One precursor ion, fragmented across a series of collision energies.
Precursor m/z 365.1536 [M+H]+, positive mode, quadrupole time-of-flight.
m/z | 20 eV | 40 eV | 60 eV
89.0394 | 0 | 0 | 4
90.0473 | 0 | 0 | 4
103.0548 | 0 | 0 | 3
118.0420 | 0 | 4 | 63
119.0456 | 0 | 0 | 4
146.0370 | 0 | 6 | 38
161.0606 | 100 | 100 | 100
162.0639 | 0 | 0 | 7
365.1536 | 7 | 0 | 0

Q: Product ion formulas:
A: 161.0606 C10H9O2+, 146.0370 C9H6O2+, 118.0420 C8H6O+
Q: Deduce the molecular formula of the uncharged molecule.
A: C18H24N2O4S
Q: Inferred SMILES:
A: COc1ccc2oc(CN3CCCN(S(=O)(=O)C4CC4)CC3)cc2c1
